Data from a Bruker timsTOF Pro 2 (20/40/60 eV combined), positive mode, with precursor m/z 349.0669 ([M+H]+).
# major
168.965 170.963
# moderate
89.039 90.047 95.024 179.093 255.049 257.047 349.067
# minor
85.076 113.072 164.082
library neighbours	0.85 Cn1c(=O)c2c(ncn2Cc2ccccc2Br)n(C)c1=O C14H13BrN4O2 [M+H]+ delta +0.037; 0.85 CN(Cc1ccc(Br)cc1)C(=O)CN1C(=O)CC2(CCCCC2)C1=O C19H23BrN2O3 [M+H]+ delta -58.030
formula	C15H17BrN4O
fragments	255.049 C11H16BrN2+; 168.965 C7H6Br+; 95.024 C4H3N2O+; 90.047 C7H6+; 89.039 C7H5+
smiles	O=C(c1cn[nH]c1)N1CCN(Cc2ccc(Br)cc2)CC1
